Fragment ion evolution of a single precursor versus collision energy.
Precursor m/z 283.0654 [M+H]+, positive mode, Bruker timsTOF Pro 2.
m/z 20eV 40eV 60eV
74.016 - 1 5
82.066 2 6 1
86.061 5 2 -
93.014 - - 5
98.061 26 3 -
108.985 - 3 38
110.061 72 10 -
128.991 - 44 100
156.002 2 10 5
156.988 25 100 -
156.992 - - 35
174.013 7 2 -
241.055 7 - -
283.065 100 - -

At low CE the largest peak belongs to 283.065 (C13H13ClFN2O2+); by high CE, 128.991 (C6H3ClF+) is largest.
Main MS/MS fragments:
128.991 C6H3ClF+, 98.061 C5H8NO+
Which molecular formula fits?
C13H12ClFN2O2
Connectivity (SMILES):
Cc1noc(C)c1CNC(=O)c1ccc(Cl)c(F)c1
What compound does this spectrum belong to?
4-chloro-N-[(3,5-dimethyl-1,2-oxazol-4-yl)methyl]-3-fluorobenzamide
